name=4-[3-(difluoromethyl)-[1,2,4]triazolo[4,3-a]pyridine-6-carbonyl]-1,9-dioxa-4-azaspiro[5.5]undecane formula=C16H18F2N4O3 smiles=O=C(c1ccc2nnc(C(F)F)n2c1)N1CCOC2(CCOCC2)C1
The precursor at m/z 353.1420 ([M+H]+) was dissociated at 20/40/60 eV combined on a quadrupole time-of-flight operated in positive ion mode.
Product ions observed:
strong (>30%): 353.1429
medium (5-30%): 146.0533 150.0466 170.0534 196.0320 198.0481
weak (<5%): 78.0348 156.1028
